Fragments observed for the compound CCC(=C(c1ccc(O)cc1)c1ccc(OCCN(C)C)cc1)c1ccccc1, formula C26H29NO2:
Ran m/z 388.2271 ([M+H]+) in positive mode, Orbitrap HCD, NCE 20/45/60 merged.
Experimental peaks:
* moz = 42.0338, RelativeIntensity = 31
* moz = 44.0494, RelativeIntensity = 115
* moz = 57.0571, RelativeIntensity = 20
* moz = 70.0649, RelativeIntensity = 71
* moz = 72.0805, RelativeIntensity = 999
* moz = 129.0697, RelativeIntensity = 32
* moz = 145.0646, RelativeIntensity = 24
* moz = 388.2275, RelativeIntensity = 336
